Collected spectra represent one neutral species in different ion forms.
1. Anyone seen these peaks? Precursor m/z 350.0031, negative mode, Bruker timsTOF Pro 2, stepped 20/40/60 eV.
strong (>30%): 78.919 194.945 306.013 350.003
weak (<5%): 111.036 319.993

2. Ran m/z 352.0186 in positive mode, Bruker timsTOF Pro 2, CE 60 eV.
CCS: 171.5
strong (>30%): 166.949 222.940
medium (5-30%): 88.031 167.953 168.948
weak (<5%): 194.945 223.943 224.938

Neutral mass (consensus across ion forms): 351.0104 from 350.0031 as [M-H]-, 351.0113 from 352.0186 as [M+H]+
{"formula": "C15H14BrNO4", "fragments": "from the [M+H]+ precursor, 222.940 C9H4BrO2+, 166.949 C7H4Br+, 88.031 C7H4+", "smiles": "CC1(C(=O)O)CCN(C(=O)c2cc3cccc(Br)c3o2)C1"}
